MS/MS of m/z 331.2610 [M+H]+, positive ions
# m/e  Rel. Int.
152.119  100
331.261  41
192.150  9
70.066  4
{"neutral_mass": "330.2532", "formula": "C18H30N6", "fragments": "192.150 C11H18N3+, 152.119 C8H14N3+, 70.066 C4H8N+", "groups": "tertiary amine; piperidine; pyrazole", "smiles": "Cc1cnn(CCN(C)CC2CCCN(C)C2c2ccnn2C)c1", "instrument": "Bruker timsTOF Pro 2", "collision_energy": "20 eV", "ccs": "177.0"}
